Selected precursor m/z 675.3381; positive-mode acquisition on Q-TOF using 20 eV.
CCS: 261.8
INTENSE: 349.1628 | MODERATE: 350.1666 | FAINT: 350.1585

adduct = [2M+Na]+
neutral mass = 326.1743
formula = C18H22N4O2
rdbe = 10
